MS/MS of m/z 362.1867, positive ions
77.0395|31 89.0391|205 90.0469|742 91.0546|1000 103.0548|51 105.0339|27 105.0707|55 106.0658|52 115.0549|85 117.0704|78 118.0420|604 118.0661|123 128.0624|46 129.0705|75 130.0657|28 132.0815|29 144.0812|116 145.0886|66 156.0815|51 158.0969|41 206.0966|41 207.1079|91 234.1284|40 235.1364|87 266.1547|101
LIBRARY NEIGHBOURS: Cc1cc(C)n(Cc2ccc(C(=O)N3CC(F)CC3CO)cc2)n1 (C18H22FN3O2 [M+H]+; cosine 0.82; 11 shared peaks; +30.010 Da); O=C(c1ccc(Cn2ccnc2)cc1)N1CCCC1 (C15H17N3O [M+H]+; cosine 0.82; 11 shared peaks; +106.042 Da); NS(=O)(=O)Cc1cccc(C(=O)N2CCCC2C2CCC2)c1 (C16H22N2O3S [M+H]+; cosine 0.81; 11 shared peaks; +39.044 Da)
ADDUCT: [M+H]+
CANDIDATE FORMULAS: C22H23N3O2 (+1.1 ppm), C14H28ClN7S (-5.9 ppm), C20H22F3N3 (+7.9 ppm); 57 CHNOPSFCl formulas within 10 ppm
FORMULA: C22H23N3O2
FRAGMENTS: 144.0812 C10H10N+; 118.0661 C8H8N+; 91.0546 C7H7+; 90.0469 C7H6+; 89.0391 C7H5+
SMILES: O=C(c1ccc(Cn2ccnc2)cc1)N1CCC(CO)(c2ccccc2)C1
INSTRUMENT: Bruker timsTOF Pro 2
COLLISION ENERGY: 60 eV
CCS: 201.8
